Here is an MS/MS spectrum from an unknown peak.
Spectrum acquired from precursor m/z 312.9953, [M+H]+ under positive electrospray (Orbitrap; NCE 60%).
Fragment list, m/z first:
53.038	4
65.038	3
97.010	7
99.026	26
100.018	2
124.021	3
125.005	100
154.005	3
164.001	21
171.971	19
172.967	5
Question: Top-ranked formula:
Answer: C13H10Cl2N2OS
Question: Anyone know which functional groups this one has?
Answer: amide, benzene ring, thiophene, aryl chloride
Question: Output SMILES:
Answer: Cc1ccsc1C(=O)NN=Cc1c(Cl)cccc1Cl
